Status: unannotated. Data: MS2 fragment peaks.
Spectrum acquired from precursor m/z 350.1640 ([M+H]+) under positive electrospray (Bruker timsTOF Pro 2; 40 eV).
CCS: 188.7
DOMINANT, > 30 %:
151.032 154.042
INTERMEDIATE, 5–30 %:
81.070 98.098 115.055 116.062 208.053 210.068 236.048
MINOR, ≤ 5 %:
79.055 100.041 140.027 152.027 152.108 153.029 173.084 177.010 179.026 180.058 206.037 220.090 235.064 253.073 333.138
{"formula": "C18H24ClN3O2", "groups": "amide; lactam; primary amine; benzene ring; aryl chloride", "smiles": "CN1C(=O)CC(C(=O)NC2CCCC2CN)C1c1cccc(Cl)c1"}
